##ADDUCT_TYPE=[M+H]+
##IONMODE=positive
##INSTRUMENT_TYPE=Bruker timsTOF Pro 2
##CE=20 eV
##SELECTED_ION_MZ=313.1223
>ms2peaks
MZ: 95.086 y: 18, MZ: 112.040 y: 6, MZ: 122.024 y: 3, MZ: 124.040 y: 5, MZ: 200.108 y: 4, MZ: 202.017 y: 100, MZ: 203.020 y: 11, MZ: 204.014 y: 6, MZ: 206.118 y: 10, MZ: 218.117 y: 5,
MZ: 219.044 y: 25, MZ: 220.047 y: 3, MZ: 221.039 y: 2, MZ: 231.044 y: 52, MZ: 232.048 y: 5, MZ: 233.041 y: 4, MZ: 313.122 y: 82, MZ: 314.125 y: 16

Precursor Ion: C14H21N2O4S+
Formula: C14H20N2O4S
Rdbe: 6
Smiles: CS(=O)(=O)NCc1ccc(C(=O)NCC2CC=CCC2)o1
Name: N-[(cyclohex-3-en-1-yl)methyl]-5-(methanesulfonamidomethyl)furan-2-carboxamide
